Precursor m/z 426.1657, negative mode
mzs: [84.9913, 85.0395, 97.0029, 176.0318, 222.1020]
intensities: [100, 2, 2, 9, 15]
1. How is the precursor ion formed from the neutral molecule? [M-H]-
2. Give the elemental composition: C20H24F3N3O4
3. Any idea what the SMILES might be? O1C(CNC(=O)NC2CCN(c3cccc(OC(F)(F)F)c3)C2=O)CCC12CCC2
4. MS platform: Bruker timsTOF Pro 2
5. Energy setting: 60 eV
6. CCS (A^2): 203.6
